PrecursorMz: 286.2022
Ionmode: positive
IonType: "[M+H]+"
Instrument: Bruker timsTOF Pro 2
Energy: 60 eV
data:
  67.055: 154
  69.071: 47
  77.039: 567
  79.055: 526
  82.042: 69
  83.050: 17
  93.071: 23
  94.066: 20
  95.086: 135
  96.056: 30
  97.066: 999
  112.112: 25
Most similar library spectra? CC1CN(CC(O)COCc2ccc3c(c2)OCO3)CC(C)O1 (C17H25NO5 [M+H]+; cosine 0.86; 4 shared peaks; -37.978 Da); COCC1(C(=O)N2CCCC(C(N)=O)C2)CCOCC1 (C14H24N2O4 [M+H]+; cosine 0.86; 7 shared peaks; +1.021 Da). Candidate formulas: C15H27NO4 (+3.2 ppm), C15H28ClN3 (-7.9 ppm), C16H28FNS (+8.0 ppm), C10H25F2N5O2 (-9.5 ppm); 7 CHNOPSFCl formulas within 10 ppm. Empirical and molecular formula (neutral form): C15H27NO4. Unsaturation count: 3. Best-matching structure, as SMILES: COCC1(C(=O)NC2CCCCCC2O)CCOCC1. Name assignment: N-[(1R,2R)-2-hydroxycycloheptyl]-4-(methoxymethyl)oxane-4-carboxamide.
